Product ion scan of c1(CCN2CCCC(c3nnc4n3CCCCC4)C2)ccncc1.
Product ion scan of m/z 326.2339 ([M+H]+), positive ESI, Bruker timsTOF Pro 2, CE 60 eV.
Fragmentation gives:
96.0813|185 106.0659|194 122.0723|216 134.0722|163 136.0873|128 164.1189|999 190.1345|405 192.1497|188
CCS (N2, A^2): 178.1
